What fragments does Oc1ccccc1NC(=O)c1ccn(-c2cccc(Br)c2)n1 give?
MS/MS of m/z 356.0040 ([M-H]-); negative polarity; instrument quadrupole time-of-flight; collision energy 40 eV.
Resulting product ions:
strong (>30%): 78.9188 134.0255 220.9729
medium (5-30%): 141.0453
weak (<5%): 169.9582
